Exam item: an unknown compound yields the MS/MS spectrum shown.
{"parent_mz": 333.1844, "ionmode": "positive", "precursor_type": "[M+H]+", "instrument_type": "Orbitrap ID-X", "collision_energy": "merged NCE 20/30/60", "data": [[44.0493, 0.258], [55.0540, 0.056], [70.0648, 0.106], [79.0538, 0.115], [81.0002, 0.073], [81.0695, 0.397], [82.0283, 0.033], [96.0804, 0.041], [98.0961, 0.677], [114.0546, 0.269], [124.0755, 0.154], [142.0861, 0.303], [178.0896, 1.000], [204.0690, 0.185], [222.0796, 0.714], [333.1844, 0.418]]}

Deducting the [M+H]+ adduct from the precursor gives 333.1844 - 1.0073 = 332.1771 Da.
Accurate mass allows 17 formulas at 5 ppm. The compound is C15H28N2O4S (+0.4 ppm, 3 rings plus double bonds).
Main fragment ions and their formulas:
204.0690 C8H14NO3S+, loss of C7H15NO
178.0896 C7H16NO2S+, loss of C8H13NO2
142.0861 C7H12NO2+, loss of C8H17NO2S
124.0755 C7H10NO+, loss of C8H19NO3S
98.0961 C6H12N+, loss of C9H17NO4S
81.0695 C6H9+, loss of C9H20N2O4S
44.0493 C2H6N+, loss of C13H23NO4S
Annotation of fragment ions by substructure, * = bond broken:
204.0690 *C(=O)N1CCCC(S(C)(=O)=O)CC1
178.0896 *N1CCCC(S(C)(=O)=O)CC1
124.0755 *C(=O)N1CCCC(*)CC1
98.0961 *C1CCCN(*)CC1
Final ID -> S(C)(=O)(=O)C1CCCN(C(=O)NCCC2CCOCC2)CC1 | C15H28N2O4S
